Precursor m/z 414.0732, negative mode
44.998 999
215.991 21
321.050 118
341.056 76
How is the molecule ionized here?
[M+HCOO]-
Deduce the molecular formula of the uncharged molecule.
C16H14F3N3O2S
What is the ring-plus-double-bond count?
10
What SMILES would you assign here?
c1ccc(-c2cc(C(F)(F)F)c(C#N)c(SCC(=O)NCCC)n2)o1
MS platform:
Orbitrap ID-X, MSn scans merged into one pseudo-MS2
Collision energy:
merged NCE 15/20/40/60
